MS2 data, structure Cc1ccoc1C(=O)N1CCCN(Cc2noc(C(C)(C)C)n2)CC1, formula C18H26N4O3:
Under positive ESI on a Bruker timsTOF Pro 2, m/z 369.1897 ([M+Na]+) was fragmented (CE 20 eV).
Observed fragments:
M/Z,INTENSITY,Annotation
109.027,0.022,C6H5O2+
166.084,0.045,
178.078,0.047,
178.081,0.047,
178.086,0.098,C10H12NO2+
179.086,0.066,
221.128,1.000,C12H17N2O2+
222.125,0.036,
225.126,0.020,
268.106,0.024,
269.105,0.029,
369.185,0.123,
